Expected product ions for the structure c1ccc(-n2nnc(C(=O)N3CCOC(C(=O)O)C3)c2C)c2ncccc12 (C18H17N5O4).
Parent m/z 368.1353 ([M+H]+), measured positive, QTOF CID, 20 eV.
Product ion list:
130.0505 54
183.0916 32
209.0716 100
211.0861 18
227.0823 40
312.1353 19
340.1301 79
368.1359 59
CCS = 184.5
